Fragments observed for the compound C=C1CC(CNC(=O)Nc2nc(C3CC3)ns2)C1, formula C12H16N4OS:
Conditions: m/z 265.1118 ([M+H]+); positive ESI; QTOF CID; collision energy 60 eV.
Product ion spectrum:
MAJOR, over 30% | 68.050 [C4H6N+]	75.001	100.022
MODERATE, 5 to 30% | 67.042 [C4H5N+]	71.990	79.054 [C6H7+]	114.011 [C3H4N3S+]	115.033	142.044 [C5H8N3S+]
MINOR, up to 5% | 73.011	77.040 [C6H5+]	83.060 [C4H7N2+]
